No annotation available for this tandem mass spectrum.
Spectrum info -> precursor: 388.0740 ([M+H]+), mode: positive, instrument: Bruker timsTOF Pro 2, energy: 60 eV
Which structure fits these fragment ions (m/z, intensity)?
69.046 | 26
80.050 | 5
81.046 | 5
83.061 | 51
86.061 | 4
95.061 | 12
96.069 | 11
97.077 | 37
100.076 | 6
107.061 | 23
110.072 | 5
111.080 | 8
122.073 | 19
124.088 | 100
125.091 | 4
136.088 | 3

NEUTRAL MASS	387.0656
PRECURSOR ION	C15H19ClN3O5S+
FRAGMENTS	124.088 C6H10N3+, 110.072 C5H8N3+, 107.061 C6H7N2+, 97.077 C5H9N2+, 96.069 C5H8N2+, 95.061 C5H7N2+, 80.050 C5H6N+
FORMULA	C15H18ClN3O5S
RDBE	8
NAME	2-chloro-4-{[1-(2-methoxyethyl)-3,5-dimethyl-1H-pyrazol-4-yl]sulfamoyl}benzoic acid
SMILES	COCCn1nc(C)c(NS(=O)(=O)c2ccc(C(=O)O)c(Cl)c2)c1C
